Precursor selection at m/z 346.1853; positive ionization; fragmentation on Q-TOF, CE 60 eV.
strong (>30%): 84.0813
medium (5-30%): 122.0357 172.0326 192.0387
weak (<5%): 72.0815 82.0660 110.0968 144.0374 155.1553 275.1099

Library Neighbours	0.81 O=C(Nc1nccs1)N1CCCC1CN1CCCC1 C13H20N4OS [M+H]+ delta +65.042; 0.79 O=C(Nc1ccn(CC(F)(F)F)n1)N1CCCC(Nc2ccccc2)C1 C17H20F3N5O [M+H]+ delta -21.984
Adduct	[M+H]+
Formula	C15H22F3N5O
Smiles	O=C(Nc1ccn(CC(F)(F)F)n1)N1CCCC1CN1CCCC1
